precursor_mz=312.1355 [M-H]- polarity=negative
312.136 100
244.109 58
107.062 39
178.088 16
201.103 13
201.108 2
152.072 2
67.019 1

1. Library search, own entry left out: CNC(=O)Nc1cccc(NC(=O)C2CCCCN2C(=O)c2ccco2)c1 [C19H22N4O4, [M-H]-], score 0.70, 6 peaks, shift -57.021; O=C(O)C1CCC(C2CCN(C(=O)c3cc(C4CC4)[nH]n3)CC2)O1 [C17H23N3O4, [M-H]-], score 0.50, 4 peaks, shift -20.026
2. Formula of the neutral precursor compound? C17H19N3O3
3. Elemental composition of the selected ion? C17H18N3O3-
4. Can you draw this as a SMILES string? Cc1cc(NC(=O)C2CCCCN2C(=O)c2ccco2)ccn1
5. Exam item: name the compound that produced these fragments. 1-(furan-2-carbonyl)-N-(2-methylpyridin-4-yl)piperidine-2-carboxamide
6. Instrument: Bruker timsTOF Pro 2
7. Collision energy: 20/40/60 eV combined
8. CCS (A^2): 179.3
